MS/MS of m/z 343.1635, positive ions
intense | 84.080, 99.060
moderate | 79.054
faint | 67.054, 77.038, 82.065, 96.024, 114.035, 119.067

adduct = [M+H]+
neutral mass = 342.1555
formula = C17H21F3N2O2
fragments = 119.067 C6H9F2+; 99.060 C6H8F+; 84.080 C5H10N+; 79.054 C6H7+; 77.038 C6H5+
diagnostic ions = 84.080 = tetrahydropyridinium (piperidine type)
smiles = O=C(C1CCCC(F)(F)C1)N1CCCC(Oc2ncccc2F)C1
instrument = Bruker timsTOF Pro 2
collision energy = 60 eV
ccs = 176.2
